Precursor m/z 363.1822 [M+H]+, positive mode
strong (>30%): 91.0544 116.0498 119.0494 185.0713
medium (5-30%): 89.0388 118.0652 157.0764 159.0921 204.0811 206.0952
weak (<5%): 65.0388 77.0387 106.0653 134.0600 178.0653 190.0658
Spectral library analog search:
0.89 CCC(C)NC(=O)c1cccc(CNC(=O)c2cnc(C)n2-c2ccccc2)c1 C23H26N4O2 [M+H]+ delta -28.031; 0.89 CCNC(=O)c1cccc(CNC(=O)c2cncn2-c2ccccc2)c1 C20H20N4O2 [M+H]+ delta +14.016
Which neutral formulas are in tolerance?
C12H24FN8O2P (+1.5 ppm), C21H22N4O2 (+1.8 ppm), C15H29F3O4S (+2.9 ppm), C12H29Cl2FN6O (-4.1 ppm), C11H26N10S2 (-9.4 ppm); 67 CHNOPSFCl formulas within 10 ppm
Give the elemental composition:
C21H22N4O2
Determine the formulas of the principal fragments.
185.0713 C11H9N2O+, 119.0494 C8H7O+, 91.0544 C7H7+
Identify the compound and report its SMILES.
CCNC(=O)c1cccc(CNC(=O)c2cnc(C)n2-c2ccccc2)c1
Compound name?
N-{[3-(ethylcarbamoyl)phenyl]methyl}-2-methyl-1-phenyl-1H-imidazole-5-carboxamide
MS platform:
Bruker timsTOF Pro 2
Energy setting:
60 eV
Collision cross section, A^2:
188.6
